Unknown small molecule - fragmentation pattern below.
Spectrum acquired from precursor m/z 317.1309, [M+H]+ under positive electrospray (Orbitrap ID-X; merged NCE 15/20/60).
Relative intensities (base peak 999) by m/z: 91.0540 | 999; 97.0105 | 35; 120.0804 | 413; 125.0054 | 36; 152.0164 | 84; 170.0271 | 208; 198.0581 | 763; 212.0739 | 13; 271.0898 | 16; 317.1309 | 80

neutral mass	316.1245
precursor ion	C17H21N2O2S+
fragments	198.0581 C9H12NO2S+, 170.0271 C7H8NO2S+, 152.0164 C7H6NOS+, 125.0054 C6H5OS+, 120.0804 C8H10N+, 91.0540 C7H7+
formula	C17H20N2O2S
class	Organoheterocyclic compounds > Thienopyridines
groups	ester, tertiary amine, aniline nitrogen, benzene ring, thiophene
smiles	CCOC(=O)c1c(N)sc2c1CCN(Cc1ccccc1)C2
name	Tinoridine
